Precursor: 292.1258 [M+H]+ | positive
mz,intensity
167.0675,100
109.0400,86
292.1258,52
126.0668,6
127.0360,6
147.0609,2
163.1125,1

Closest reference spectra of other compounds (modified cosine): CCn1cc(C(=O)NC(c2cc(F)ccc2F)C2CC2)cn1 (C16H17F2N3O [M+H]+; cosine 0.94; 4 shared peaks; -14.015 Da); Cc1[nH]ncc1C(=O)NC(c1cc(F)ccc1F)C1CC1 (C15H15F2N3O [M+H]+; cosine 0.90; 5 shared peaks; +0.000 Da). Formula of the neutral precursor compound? C15H15F2N3O. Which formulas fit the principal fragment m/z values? 167.0675 C10H9F2+, 127.0360 C7H5F2+, 126.0668 C5H8N3O+, 109.0400 C5H5N2O+. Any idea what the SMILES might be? Cn1cc(C(=O)NC(c2cc(F)ccc2F)C2CC2)cn1. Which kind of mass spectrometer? Bruker timsTOF Pro 2. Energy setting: 20 eV. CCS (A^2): 164.7.
